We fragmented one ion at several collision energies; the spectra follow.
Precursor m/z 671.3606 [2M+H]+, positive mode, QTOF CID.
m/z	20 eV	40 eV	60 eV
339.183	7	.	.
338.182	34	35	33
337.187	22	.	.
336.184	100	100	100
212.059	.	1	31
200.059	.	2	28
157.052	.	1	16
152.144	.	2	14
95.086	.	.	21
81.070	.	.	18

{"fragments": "336.184 C18H27ClN3O+, 212.059 C9H11ClN3O+, 200.059 C8H11ClN3O+, 157.052 C7H10ClN2+, 152.144 C10H18N+, 95.086 C7H11+, 81.070 C6H9+", "formula": "C18H26ClN3O", "smiles": "CC(C)c1ncc(Cl)c(C(=O)N2CCCCC3CCCCC32)n1"}
